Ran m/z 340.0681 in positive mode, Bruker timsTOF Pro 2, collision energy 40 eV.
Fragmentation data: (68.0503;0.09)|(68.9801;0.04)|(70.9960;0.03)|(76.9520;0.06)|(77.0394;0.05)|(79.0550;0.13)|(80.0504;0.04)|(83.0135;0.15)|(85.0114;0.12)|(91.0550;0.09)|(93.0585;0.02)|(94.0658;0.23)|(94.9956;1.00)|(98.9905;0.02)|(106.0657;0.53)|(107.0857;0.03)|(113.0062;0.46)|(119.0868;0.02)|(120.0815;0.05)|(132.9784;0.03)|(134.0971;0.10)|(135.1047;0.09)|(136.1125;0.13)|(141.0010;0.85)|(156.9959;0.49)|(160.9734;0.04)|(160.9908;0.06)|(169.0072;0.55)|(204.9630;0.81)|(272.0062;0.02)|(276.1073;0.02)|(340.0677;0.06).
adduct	[M+H]+
neutral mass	339.0599
precursor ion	C15H18NO4S2+
fragments	204.9630 C6H5O4S2+, 141.0010 C6H5O2S+, 113.0062 C5H5OS+, 106.0657 C7H8N+, 94.9956 C5H3S+
formula	C15H17NO4S2
rdbe	8
groups	carboxylic acid, sulfonamide, pyrrolidine, thiophene
smiles	Cc1cc(S(=O)(=O)N2CC3C4C=CC(C4)C3C2)sc1C(=O)O
